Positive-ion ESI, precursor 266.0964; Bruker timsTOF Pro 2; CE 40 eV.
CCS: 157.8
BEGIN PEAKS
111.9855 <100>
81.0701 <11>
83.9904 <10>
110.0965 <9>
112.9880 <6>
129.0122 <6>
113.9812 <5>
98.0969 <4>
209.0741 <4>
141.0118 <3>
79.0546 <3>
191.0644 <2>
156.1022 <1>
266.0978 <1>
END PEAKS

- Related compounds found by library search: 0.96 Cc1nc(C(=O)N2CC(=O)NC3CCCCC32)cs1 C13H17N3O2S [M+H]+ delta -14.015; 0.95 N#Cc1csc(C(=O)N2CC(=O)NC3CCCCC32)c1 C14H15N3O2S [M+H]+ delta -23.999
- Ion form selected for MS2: [M+H]+
- Which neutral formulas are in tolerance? C9H16FN3O3S (-2.0 ppm), C6H14F3N3O5 (+2.1 ppm), C12H15N3O2S (+2.4 ppm); 23 CHNOPSFCl formulas within 10 ppm
- Which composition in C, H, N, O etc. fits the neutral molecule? C12H15N3O2S
- SMILES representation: O=C1CN(C(=O)c2cscn2)C2CCCCC2N1
